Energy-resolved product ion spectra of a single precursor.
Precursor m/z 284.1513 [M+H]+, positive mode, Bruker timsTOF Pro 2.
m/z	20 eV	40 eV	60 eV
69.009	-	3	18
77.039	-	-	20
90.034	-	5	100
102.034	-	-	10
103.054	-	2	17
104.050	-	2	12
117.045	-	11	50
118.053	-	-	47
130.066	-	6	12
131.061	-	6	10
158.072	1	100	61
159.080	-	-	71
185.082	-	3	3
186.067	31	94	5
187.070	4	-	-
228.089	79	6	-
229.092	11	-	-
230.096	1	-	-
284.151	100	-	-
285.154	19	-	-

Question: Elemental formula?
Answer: C15H17N5O
Question: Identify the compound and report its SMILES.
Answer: Cc1nnc(-c2ccc(-c3nc(C(C)(C)C)no3)cc2)[nH]1
